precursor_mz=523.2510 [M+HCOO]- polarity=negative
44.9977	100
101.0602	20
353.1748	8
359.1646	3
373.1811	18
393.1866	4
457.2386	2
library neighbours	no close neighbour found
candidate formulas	C16H35N10O5P (-0.3 ppm), C27H36F2O5 (-0.6 ppm), C25H45Cl2O2P (-1.3 ppm), C20H34ClF3N8 (-4.0 ppm); 88 CHNOPSFCl formulas within 5 ppm
formula	C27H36F2O5
precursor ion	C28H37F2O7-
class	Steroids and steroid derivatives / Pregnane steroids
smiles	CCCCC(=O)OCC(=O)C1C(C)CC2C3CC(F)C4=CC(=O)C=CC4(C)C3(F)C(O)CC21C
name	diflucortolone valerate
instrument	Orbitrap ID-X
collision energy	NCE 30
